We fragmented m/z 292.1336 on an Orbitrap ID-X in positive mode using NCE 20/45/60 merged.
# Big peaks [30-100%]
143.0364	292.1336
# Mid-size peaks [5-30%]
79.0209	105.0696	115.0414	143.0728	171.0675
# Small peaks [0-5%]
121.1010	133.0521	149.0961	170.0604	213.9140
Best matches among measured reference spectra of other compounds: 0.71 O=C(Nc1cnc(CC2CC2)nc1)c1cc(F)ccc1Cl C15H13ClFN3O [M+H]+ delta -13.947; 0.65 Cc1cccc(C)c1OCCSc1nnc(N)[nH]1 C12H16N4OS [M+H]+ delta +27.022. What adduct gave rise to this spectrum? [M+H-H2O]+. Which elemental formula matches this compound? C19H19NO3. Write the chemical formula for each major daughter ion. 171.0675 C11H9NO+, 170.0604 C11H8NO+, 149.0961 C10H13O+, 143.0728 C10H9N+, 143.0364 C9H5NO+, 133.0521 C8H7NO+, 115.0414 C8H5N+, 105.0696 C8H9+. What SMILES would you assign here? Cc1ccc(C)c(OCCn2cc(C(=O)O)c3ccccc32)c1.
